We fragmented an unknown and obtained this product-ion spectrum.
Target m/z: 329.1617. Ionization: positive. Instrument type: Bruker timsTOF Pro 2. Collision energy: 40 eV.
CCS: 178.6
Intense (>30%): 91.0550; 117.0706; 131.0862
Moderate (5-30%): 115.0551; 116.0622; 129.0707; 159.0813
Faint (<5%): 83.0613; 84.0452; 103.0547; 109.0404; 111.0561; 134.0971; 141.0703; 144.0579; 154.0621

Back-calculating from [M+H]+, 329.1617 - 1.0073 yields a neutral mass of 328.1544 Da.
We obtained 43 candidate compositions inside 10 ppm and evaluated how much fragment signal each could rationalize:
C14H21FN4O4 -0.8 ppm, 99%
C17H20N4O3 +2.7 ppm, 100%
C11H21N8O2P +5.8 ppm, 100%
C10H17FN10O2 +7.4 ppm, 100%
C14H24N4O3S -7.6 ppm, 100%
Coverage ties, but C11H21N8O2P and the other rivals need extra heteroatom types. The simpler C17H20N4O3 is right (+2.7 ppm; RDBE 10).
Assigned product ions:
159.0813 C11H11O+, loss of C6H10N4O2
154.0621 C6H8N3O2+, loss of C11H13NO
141.0703 C11H9+, loss of C6H12N4O3
131.0862 C10H11+, loss of C7H10N4O3
129.0707 C10H9+, loss of C7H12N4O3
117.0706 C9H9+, loss of C8H12N4O3
116.0622 C9H8+, loss of C8H13N4O3
115.0551 C9H7+, loss of C8H14N4O3
91.0550 C7H7+, loss of C10H14N4O3; benzyl/tropylium
Fragment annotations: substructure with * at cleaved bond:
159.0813 *C(=O)CC1CC1c1ccccc1
154.0621 *C(C)(C)c1noc(C(N)=O)n1
131.0862 *CC1CC1c1ccccc1
129.0707 *CC1CC1c1ccccc1
The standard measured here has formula C17H20N4O3 and structure CC(C)(NC(=O)CC1CC1c1ccccc1)c1noc(C(N)=O)n1.
